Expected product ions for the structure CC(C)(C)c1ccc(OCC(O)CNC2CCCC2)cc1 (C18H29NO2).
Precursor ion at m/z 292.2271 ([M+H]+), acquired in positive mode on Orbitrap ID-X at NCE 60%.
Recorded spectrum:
ABUNDANT, above 30% of base peak: [56.0492, 57.0696, 69.0695, 74.0597, 105.0694, 133.0645]
LESS ABUNDANT, 5-30%: [41.0384, 98.0959, 107.0484, 163.1115, 189.1272]
